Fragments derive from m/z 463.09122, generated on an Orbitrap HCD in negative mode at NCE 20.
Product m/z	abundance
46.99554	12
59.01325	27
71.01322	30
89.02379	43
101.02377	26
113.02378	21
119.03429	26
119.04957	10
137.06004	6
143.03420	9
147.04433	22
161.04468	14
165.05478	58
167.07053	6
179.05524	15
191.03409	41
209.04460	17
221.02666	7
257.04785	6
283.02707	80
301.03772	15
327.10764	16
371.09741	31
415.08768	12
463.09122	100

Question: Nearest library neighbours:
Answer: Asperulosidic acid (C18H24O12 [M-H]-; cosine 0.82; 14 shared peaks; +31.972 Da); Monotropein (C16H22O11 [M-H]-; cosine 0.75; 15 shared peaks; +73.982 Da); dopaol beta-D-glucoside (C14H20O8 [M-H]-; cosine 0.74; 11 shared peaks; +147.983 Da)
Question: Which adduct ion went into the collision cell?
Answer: [M-H]-
Question: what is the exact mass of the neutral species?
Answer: 464.0988
Question: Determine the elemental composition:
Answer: C18H24O12S
Question: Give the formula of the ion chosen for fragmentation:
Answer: C18H23O12S-
Question: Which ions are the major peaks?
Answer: 371.09741 C16H19O10-; 283.02707 C12H11O6S-; 191.03409 C10H7O4-; 165.05478 C9H9O3-; 89.02379 C3H5O3-
Question: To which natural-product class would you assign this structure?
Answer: Terpenoids; Monoterpenoids; Iridoids monoterpenoids
Question: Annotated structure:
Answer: CSC(=O)OCC1=CC(O)C2C(C(=O)O)=COC(OC3OC(CO)C(O)C(O)C3O)C12
Question: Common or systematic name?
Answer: paederosidic acid
Question: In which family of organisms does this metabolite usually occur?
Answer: Rubiaceae
